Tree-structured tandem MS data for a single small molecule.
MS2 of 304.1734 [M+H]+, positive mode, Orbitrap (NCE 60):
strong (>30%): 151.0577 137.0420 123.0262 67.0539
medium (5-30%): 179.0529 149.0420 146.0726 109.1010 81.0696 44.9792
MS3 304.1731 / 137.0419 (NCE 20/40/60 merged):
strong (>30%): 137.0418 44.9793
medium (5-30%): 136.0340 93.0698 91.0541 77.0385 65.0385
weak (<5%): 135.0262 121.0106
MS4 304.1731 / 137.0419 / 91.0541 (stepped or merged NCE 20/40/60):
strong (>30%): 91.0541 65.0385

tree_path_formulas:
C18H26NOS+, minus C10H17NO gives C8H9S+, minus CH2S gives C7H7+
{"formula": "C18H25NOS", "smiles": "Cc1ccc(SCCC(=O)NCCC2=CCCCC2)cc1", "name": "N-[2-(1-cyclohexen-1-yl)ethyl]-3-[(4-methylphenyl)sulfanyl]propanamide"}
